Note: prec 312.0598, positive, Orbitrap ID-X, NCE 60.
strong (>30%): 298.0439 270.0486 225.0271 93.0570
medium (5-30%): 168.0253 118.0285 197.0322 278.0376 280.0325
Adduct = [M+H]+
Formula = C13H8F3N3O3
Fragments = 298.0439 C12H7F3N3O3+; 280.0325 C12H5F3N3O2+; 278.0376 C12H6F2N3O3+; 270.0486 C11H7F3N3O2+
Neutral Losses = CH4O (methanol) to 280.0325
Rdbe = 10
Smiles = COC(=O)c1cnn2c(C(F)(F)F)cc(-c3ccco3)nc12
Name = methyl 5-(2-furyl)-7-(trifluoromethyl)pyrazolo[1,5-a]pyrimidine-3-carboxylate
